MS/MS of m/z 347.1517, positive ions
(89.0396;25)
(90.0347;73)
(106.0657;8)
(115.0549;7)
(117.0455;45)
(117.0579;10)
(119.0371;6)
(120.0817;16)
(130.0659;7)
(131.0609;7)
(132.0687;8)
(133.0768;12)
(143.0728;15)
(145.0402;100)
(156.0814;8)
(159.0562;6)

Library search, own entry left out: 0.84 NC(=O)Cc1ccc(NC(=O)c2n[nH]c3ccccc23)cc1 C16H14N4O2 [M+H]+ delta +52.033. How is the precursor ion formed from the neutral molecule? [M+H]+. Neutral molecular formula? C20H18N4O2. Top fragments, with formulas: 145.0402 C8H5N2O+, 120.0817 C8H10N+, 117.0455 C7H5N2+, 90.0347 C6H4N+, 89.0396 C7H5+. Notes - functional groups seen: amide; tertiary amine; benzene ring. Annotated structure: O=C(Nc1cccc2c1CN(C1CC1)C2)c1n[nH]c2ccccc2c1=O. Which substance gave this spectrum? N-(2-cyclopropyl-2,3-dihydro-1H-isoindol-4-yl)-4-oxo-1,4-dihydrocinnoline-3-carboxamide. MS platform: Bruker timsTOF Pro 2. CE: 60 eV.
